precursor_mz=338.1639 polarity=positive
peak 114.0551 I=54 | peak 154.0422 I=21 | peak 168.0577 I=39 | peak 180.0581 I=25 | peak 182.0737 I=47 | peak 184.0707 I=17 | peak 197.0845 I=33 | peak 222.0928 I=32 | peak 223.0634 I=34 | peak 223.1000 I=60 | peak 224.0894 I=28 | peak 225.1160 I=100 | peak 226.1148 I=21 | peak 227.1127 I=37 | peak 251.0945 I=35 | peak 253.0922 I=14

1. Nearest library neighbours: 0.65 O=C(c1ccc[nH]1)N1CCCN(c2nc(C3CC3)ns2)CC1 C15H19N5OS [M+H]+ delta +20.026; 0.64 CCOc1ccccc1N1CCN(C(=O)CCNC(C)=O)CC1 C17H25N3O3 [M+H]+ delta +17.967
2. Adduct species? [M+H]+
3. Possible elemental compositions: C17H24ClN3O2 (+2.7 ppm), C12H24FN5O3S (-5.2 ppm), C18H19N5O2 (+8.2 ppm); 38 CHNOPSFCl formulas within 10 ppm
4. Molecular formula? C17H24ClN3O2
5. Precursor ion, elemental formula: C17H25ClN3O2+
6. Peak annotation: 225.1160 C12H18ClN2+, 223.1000 C12H16ClN2+, 182.0737 C10H13ClN+, 168.0577 C9H11ClN+, 114.0551 C5H8NO2+
7. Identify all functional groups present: amide; aniline nitrogen; benzene ring; aryl chloride
8. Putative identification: 3-[4-(3-chloro-2-methylphenyl)-1,4-diazepan-1-yl]-N-ethyl-3-oxopropanamide
9. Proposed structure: CCNC(=O)CC(=O)N1CCCN(c2cccc(Cl)c2C)CC1
10. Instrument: Bruker timsTOF Pro 2
11. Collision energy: 40 eV
12. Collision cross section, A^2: 176.6
